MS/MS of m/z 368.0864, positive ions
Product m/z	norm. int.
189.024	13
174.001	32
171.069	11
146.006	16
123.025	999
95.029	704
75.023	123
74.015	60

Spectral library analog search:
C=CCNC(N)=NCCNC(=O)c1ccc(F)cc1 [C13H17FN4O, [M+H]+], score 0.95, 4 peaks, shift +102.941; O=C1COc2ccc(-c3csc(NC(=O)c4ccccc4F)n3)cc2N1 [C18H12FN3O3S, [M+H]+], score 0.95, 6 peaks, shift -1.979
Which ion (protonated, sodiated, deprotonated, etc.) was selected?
[M+H]+
Mass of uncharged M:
367.0791
Which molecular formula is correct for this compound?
C19H14FN3O2S
Precursor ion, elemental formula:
C19H15FN3O2S+
What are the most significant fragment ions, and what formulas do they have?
123.025 C7H4FO+, 95.029 C6H4F+, 75.023 C6H3+
Compound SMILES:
COc1ccc(-c2csc(NC(=O)c3ccccc3F)n2)cc1CC#N
MS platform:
Bruker timsTOF Pro 2
Which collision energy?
60 eV
CCS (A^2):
188.8
